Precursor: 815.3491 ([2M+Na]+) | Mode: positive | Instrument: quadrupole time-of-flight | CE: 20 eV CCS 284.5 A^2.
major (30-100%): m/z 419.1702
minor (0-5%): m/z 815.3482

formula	C21H24N4O4
rdbe	12
